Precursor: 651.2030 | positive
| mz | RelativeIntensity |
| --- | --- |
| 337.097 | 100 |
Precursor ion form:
[2M+Na]+
What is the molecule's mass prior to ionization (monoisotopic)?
314.1067
Deduce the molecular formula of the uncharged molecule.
C17H15FN2O3
Instrument:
Bruker timsTOF Pro 2
CE:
20 eV
Collision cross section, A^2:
250.8
